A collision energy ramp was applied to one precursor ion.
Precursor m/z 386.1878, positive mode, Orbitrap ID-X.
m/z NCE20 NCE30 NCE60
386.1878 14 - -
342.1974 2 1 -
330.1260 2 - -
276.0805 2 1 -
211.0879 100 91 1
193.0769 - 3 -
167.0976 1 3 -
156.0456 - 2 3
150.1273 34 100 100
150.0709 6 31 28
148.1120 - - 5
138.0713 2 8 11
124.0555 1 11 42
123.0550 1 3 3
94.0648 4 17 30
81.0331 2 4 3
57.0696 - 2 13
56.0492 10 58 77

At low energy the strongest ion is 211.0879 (C10H12FN2O2+), but at high energy 150.1273 (C10H16N+) outgrows it.
Q: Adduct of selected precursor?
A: [M+H]+
Q: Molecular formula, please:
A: C21H24FN3O3
Q: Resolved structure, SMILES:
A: CC(C)(C)c1ccc(NC(=O)NCC2CN(c3ccc(F)cc3)C(=O)O2)cc1
